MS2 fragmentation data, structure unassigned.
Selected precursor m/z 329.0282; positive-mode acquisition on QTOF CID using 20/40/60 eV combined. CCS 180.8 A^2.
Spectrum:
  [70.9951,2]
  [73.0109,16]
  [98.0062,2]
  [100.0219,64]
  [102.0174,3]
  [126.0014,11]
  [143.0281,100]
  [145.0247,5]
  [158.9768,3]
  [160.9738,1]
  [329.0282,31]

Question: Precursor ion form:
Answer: [M+H]+
Question: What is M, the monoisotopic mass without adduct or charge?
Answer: 328.0204
Question: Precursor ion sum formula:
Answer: C14H15Cl2N2OS+
Question: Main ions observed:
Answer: 143.0281 C5H7N2OS+; 126.0014 C5H4NOS+; 100.0219 C4H6NS+
Question: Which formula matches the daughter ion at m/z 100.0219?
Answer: C4H6NS+
Question: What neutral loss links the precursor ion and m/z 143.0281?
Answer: C9H8Cl2
Question: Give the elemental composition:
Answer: C14H14Cl2N2OS
Question: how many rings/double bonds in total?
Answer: 8
Question: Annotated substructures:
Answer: amide; benzene ring; thiazole; aryl chloride
Question: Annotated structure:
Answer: Cc1ncsc1C(=O)NC(C)(C)c1ccc(Cl)c(Cl)c1
